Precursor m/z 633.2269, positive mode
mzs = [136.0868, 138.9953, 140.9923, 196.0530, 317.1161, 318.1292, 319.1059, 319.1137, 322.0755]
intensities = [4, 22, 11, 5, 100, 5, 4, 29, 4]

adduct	[2M+H]+
neutral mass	316.1091
formula	C16H17ClN4O
fragments	317.1161 C16H18ClN4O+, 196.0530 C10H11ClNO+, 138.9953 C7H4ClO+, 136.0868 C7H10N3+
groups	amide; benzene ring; aryl chloride
smiles	C1CCN(C(=O)c2ccccc2Cl)CCN1c1cnccn1
instrument	Bruker timsTOF Pro 2
collision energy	stepped 20/40/60 eV
ccs	232.2
